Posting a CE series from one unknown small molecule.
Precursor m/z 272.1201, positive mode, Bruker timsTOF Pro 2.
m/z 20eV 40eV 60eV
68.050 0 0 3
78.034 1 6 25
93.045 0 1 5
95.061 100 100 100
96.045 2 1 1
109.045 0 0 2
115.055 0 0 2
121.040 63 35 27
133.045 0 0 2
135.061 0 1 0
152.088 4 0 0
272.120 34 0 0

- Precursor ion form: [M+H]+
- Predicted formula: C15H14FN3O
- Structure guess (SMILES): O=C(Nc1ccncc1)NC1CC1c1ccc(F)cc1
